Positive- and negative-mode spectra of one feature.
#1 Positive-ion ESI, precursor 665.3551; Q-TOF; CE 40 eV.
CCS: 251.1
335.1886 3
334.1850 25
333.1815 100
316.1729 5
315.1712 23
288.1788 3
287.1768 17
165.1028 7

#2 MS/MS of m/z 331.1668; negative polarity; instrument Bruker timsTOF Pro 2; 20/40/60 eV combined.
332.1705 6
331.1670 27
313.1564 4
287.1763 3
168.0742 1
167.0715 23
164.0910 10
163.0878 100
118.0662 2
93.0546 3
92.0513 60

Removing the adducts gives 332.1739 from 665.3551 as [2M+H]+, 332.1741 from 331.1668 as [M-H]-.
Which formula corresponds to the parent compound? C18H24N2O4. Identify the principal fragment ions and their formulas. from the [2M+H]+ precursor, 333.1815 C18H25N2O4+, 315.1712 C18H23N2O3+, 287.1768 C17H23N2O2+, 165.1028 C9H13N2O+. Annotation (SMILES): CCNC(=O)c1ccc(NC(=O)CC2(C(=O)O)CCCCC2)cc1.
